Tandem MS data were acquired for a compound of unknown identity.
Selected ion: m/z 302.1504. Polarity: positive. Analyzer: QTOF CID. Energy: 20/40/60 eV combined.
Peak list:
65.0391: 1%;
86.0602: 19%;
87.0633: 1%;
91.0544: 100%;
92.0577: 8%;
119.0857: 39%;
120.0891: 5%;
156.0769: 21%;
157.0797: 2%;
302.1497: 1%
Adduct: [M+H]+
Formula: C16H19N3O3
Smiles: CCC(C(=O)N1CCOCC1c1ncon1)c1ccccc1
